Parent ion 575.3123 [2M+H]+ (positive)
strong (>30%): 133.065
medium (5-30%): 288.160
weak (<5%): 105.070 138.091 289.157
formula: C17H21NO3
smiles: c1c(C)cc(C(=O)OCC2CC(=O)N(C3CC3)C2)cc1C
instrument: Bruker timsTOF Pro 2
collision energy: 40 eV
ccs: 236.2
